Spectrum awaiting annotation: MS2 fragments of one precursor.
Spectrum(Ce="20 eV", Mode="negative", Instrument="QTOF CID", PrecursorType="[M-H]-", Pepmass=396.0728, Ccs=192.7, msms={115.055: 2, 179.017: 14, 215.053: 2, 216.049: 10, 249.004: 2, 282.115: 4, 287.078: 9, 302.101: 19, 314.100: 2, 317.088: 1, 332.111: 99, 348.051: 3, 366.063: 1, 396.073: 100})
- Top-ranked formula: C18H17F2NO5S
- Elucidated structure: C1C(NC(=O)c2ccc(OC)c(OC(F)F)c2)c2ccccc2CS1(=O)=O
